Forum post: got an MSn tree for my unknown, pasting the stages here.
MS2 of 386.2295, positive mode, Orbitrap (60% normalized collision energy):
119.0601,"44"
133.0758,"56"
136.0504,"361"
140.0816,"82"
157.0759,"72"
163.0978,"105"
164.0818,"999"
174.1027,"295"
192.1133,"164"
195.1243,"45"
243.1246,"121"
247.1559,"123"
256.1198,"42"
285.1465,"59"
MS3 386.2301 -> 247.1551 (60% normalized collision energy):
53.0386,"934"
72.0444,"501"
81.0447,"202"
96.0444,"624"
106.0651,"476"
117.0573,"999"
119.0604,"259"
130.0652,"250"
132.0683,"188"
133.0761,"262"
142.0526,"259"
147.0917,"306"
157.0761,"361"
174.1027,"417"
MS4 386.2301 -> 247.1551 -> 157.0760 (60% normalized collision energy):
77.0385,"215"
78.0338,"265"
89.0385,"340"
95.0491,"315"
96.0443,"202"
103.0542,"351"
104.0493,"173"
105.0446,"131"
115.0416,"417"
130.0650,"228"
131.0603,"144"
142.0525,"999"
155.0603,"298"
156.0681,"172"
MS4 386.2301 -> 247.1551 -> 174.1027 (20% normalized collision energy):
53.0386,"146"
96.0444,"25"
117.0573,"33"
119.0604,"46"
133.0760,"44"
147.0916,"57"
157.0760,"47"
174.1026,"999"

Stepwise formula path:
C19H28N7O2+ -(C6H9N3O)-> C13H19N4O+ -(C3H10N2O)-> C10H9N2+
C19H28N7O2+ -(C6H9N3O)-> C13H19N4O+ -(C3H7NO)-> C10H12N3+
1. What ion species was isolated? [M+H]+
2. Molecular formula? C19H27N7O2
3. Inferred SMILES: CCOc1ccnc(NC2CCN(c3nc(C(=O)N(C)C)nc(C)c3C)C2)n1
